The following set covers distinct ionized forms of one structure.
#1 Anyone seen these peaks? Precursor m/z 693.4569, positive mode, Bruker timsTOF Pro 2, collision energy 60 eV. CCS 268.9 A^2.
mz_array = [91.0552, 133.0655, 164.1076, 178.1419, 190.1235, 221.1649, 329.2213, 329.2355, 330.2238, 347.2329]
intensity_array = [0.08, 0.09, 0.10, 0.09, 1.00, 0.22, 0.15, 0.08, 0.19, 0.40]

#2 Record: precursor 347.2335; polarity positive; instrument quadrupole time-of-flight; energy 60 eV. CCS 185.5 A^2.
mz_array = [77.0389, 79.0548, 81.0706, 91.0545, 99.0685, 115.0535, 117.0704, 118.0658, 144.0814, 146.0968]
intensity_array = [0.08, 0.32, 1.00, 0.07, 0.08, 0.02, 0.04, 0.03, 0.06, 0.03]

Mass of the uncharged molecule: 346.2248 from 693.4569 as [2M+H]+, 346.2262 from 347.2335 as [M+H]+.
1. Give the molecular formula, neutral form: C20H30N2O3
2. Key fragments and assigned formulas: from the [2M+H]+ precursor, 347.2329 C20H31N2O3+, 329.2213 C20H29N2O2+, 221.1649 C13H21N2O+, 190.1235 C12H16NO+, 164.1076 C10H14NO+
3. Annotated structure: CN(CC1OCCN(C)C1c1ccccc1)C(=O)C1CCC(O)CC1
